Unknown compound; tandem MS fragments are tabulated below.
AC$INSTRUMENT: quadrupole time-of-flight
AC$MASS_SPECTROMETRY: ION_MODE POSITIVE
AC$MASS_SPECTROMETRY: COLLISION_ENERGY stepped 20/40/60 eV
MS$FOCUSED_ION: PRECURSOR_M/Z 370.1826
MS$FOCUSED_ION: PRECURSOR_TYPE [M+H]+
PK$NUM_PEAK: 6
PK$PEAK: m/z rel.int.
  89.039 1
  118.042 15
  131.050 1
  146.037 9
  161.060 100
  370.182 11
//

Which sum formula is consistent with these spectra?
C22H24FNO3
Functional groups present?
alcohol; methoxy; tertiary amine; benzene ring; pyrrolidine; furan; aryl fluoride
Can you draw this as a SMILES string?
COc1ccc2oc(CN3CCC(CO)(Cc4ccc(F)cc4)C3)cc2c1
